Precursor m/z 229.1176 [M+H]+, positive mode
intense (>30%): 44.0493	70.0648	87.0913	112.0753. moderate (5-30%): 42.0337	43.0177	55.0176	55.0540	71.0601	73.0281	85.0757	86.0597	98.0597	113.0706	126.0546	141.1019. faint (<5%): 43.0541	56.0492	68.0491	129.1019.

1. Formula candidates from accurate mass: C5H17ClN6O2 (+0.8 ppm), C8H18F2N2OS (-2.0 ppm), C10H16N2O4 (-3.0 ppm), C10H19ClF2O (+4.7 ppm); 5 CHNOPSFCl formulas within 5 ppm
2. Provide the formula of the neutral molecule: C10H16N2O4
3. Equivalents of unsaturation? 4
4. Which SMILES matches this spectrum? CC(=O)N1CCN(C(=O)CCC(=O)O)CC1
5. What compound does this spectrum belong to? 4-(4-acetylpiperazin-1-yl)-4-oxobutanoic acid
6. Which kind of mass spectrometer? Orbitrap ID-X
7. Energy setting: NCE 60
